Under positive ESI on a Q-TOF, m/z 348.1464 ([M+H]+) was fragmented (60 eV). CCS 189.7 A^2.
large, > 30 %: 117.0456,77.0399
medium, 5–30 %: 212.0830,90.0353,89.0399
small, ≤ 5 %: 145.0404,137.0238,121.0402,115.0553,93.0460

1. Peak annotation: 212.0830 C12H10N3O+; 145.0404 C8H5N2O+; 121.0402 C6H5N2O+; 117.0456 C7H5N2+; 90.0353 C6H4N+; 77.0399 C6H5+
2. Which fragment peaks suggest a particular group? 77.0399 = phenyl
3. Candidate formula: C19H17N5O2
4. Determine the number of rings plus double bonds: 14
5. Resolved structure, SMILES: C1CC1c1nc(C(=O)N2CCOc3ncccc32)nn1-c1ccccc1
